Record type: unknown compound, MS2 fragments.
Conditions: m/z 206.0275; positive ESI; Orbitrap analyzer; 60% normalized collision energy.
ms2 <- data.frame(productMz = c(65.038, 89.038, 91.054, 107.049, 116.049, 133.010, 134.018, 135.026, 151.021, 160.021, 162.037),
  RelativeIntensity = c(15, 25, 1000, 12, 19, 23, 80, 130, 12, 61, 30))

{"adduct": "[M+H]+", "neutral_mass": "205.0197", "precursor_ion": "C10H8NO2S+", "neutral_losses": "CH2O2 (formic acid (or H2O + CO)) to 160.021", "formula": "C10H7NO2S", "groups": "carboxylic acid, benzene ring, thiazole", "smiles": "O=C(O)c1ccc(-c2cscn2)cc1"}
